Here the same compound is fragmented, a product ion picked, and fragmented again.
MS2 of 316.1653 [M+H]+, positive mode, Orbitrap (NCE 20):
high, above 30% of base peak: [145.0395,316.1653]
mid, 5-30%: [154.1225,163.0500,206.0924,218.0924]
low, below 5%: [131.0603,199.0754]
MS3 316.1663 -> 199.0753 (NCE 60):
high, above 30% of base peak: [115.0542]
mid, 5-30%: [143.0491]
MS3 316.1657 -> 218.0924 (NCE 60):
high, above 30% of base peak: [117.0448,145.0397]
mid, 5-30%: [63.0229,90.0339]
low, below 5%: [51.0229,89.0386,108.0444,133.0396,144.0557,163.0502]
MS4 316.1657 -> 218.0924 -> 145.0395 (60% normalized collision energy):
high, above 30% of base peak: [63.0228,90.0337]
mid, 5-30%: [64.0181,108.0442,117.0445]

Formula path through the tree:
C17H22N3O3+ -(C6H10O)-> C11H12N3O2+ -(C3H7NO)-> C8H5N2O+
FORMULA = C17H21N3O3
SMILES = O=C(c1ccc2cccnn12)N1CCOC2(CCOCC2)CC1
